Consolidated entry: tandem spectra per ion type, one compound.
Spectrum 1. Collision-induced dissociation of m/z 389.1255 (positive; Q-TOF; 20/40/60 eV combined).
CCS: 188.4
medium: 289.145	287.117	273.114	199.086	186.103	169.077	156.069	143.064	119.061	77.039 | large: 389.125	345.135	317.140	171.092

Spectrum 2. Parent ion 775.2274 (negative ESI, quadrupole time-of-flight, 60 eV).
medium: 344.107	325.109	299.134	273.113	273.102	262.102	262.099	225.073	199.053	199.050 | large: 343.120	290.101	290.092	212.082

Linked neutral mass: 388.1182 from 389.1255 as [M+H]+, 388.1173 from 775.2274 as [2M-H]-
Formula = C21H16N4O4
Fragments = from the [2M-H]- precursor, 343.120 C20H15N4O2-, 325.109 C20H13N4O-, 290.092 C17H12N3O2-, 262.099 C16H12N3O-, 212.082 C12H10N3O-
Smiles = Cc1cccc2c1N1C(=O)CCC1(C(=O)O)n1nc(-c3ccccc3)c(=O)nc1-2
